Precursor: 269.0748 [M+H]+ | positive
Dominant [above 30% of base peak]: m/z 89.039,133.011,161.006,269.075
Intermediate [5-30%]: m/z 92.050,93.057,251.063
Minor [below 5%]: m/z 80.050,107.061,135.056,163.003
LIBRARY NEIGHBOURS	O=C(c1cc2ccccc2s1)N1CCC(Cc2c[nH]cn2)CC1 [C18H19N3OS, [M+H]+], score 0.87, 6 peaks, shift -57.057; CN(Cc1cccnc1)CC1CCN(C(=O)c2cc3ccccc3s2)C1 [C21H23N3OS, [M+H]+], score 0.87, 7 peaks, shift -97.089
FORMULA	C15H12N2OS
FRAGMENTS	161.006 C9H5OS+; 133.011 C8H5S+; 92.050 C6H6N+
SMILES	O=C(NCc1cccnc1)c1csc2ccccc12
INSTRUMENT	Bruker timsTOF Pro 2
COLLISION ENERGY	stepped 20/40/60 eV
CCS	168.2
